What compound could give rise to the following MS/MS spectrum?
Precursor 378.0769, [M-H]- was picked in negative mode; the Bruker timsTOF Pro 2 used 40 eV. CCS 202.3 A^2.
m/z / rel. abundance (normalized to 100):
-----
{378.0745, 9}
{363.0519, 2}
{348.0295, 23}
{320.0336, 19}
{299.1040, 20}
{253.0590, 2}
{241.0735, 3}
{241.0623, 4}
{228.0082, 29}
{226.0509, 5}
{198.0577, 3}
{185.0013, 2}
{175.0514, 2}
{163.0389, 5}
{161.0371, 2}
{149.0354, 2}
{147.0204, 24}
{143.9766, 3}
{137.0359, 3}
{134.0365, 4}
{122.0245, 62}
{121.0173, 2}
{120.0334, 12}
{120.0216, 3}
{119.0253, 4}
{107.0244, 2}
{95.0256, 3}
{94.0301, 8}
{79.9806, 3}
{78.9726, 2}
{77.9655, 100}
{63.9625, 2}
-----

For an [M-H]- ion, the uncharged species has mass 378.0769 + 1.0073 = 379.0842 Da.
Formula: C16H17N3O6S, +1.0 ppm, RDBE 10 (one of 144 candidates at 10 ppm).
Explaining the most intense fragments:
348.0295 C14H10N3O6S-, loss of C2H6
299.1040 C16H15N2O4-, loss of HNO2S
228.0082 C7H6N3O4S-, loss of C9H10O2
147.0204 C7H3N2O2-, loss of C9H13NO4S
77.9655 NO2S-, loss of C16H16N2O4
Each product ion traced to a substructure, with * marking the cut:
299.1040 *c1cc(-c2nc(Cc3ccc(OC)c(OC)c3)no2)c(C)o1
228.0082 *c1noc(-c2cc(S(N)(=O)=O)oc2C)n1
147.0204 *c1noc(-c2cc(*)oc2C)n1
77.9655 *S(N)(=O)=O
Everything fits COc1ccc(Cc2noc(-c3cc(S(N)(=O)=O)oc3C)n2)cc1OC, a C16H17N3O6S molecule.
